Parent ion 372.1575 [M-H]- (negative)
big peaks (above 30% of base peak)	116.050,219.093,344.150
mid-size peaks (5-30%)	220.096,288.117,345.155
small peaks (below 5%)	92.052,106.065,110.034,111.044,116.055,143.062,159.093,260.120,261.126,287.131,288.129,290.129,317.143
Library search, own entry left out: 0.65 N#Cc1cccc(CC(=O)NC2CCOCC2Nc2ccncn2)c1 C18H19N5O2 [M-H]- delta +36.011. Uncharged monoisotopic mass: 373.1651. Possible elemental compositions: C20H19N7O (-0.9 ppm), C19H29ClFNOS (+1.4 ppm), C10H25F2N9S2 (+1.4 ppm), C14H24ClN7O3 (+5.0 ppm); 72 CHNOPSFCl formulas within 10 ppm. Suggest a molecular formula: C20H19N7O. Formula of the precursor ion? C20H18N7O-. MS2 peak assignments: 219.093 C15H11N2-; 159.093 C10H11N2-; 143.062 C9H7N2-. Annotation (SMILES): CN(Cc1cn(-c2ccccc2)nc1-c1ccccc1)C(=O)Cn1cnnn1. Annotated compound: N-[(1,3-diphenyl-1H-pyrazol-4-yl)methyl]-N-methyl-2-(1H-1,2,3,4-tetrazol-1-yl)acetamide. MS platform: Bruker timsTOF Pro 2. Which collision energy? stepped 20/40/60 eV. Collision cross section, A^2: 197.2.
